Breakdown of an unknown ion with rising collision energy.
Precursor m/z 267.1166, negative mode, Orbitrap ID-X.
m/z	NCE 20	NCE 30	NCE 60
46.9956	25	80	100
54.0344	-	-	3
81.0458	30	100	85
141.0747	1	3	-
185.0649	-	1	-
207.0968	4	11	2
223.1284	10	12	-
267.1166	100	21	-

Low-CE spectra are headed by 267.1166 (C13H19N2O2S-); high-CE spectra are headed by 46.9956 (CH3S-).
Adduct	[M-H]-
Fragments	223.1284 C12H19N2S-; 207.0968 C11H15N2S-; 81.0458 C4H5N2-; 46.9956 CH3S-
Formula	C13H20N2O2S
Name	1-(4-methyl-1H-pyrazol-1-yl)-4-[(methylsulfanyl)methyl]cyclohexane-1-carboxylic acid
Smiles	CSCC1CCC(C(=O)O)(n2cc(C)cn2)CC1
